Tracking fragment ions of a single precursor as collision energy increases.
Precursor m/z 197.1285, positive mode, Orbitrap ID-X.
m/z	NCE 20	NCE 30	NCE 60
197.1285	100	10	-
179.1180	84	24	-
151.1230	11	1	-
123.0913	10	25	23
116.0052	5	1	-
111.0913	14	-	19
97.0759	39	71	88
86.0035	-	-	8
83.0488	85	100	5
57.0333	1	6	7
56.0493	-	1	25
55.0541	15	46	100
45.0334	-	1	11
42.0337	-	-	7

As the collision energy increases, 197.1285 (C10H17N2O2+) gives way to 55.0541 (C4H7+) as the dominant ion.
Question: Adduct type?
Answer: [M+H]+
Question: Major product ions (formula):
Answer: 179.1180 C10H15N2O+, 151.1230 C9H15N2+, 123.0913 C7H11N2+, 111.0913 C6H11N2+, 97.0759 C5H9N2+, 83.0488 C5H7O+, 55.0541 C4H7+, 45.0334 C2H5O+
Question: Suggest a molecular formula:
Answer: C10H16N2O2
Question: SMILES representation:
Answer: Cc1cc(C)n(C(C)C(C)C(=O)O)n1
